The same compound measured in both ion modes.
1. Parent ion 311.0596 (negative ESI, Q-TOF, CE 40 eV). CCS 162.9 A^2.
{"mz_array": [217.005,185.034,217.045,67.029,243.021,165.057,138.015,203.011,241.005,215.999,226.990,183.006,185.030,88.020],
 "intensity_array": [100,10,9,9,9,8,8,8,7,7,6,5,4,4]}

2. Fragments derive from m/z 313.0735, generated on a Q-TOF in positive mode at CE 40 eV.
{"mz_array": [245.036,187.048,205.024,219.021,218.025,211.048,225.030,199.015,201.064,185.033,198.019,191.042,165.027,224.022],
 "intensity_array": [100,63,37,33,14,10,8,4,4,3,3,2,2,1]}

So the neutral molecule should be 312.0669 from 311.0596 as [M-H]-; 312.0662 from 313.0735 as [M+H]+.
Give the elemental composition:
C13H11F3N4S
Which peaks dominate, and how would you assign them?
from the [M-H]- precursor, 243.021 C10H6F3N2S-; 217.005 C8H4F3N2S-; 185.034 C8H4F3N2-; 138.015 C7H2F2N-; 67.029 C3H3N2-
Output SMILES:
FC(F)(F)c1cc(C)nc(SCCn2ccnc2)c1C#N
